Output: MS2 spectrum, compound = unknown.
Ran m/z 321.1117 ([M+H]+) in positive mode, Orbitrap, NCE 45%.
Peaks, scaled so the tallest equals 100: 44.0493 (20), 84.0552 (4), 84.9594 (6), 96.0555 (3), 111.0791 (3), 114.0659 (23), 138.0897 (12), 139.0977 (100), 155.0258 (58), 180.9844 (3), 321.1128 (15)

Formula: C15H17ClN4O2
Name: 2-(3-CHLORO-4-METHOXYPHENYL)-1-{3-METHYL-5H,6H,7H,8H-[1,2,4]TRIAZOLO[4,3-A]PYRAZIN-7-YL}ETHAN-1-ONE
Smiles: COc1ccc(CC(=O)N2CCn3c(C)nnc3C2)cc1Cl
